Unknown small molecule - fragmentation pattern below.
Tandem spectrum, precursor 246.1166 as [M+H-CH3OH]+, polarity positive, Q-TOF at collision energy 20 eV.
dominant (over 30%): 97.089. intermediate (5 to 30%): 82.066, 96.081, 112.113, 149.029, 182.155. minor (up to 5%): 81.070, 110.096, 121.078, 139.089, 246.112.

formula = C12H23NO4S
groups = methoxy; sulfonamide; piperidine
name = 3-methoxy-3-methyl-1-[(oxolan-3-yl)methanesulfonyl]piperidine
smiles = COC1(C)CCCN(S(=O)(=O)CC2CCOC2)C1
